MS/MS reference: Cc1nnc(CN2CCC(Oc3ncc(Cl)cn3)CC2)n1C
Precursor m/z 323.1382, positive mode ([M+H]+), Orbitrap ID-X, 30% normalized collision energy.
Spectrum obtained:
strong (>30%): 96.081 [C6H10N+] 226.074 [C10H13ClN3O+]
medium (5-30%): 110.071 [C5H8N3+] 193.145 [C10H17N4+]
weak (<5%): 183.032 [C8H8ClN2O+]
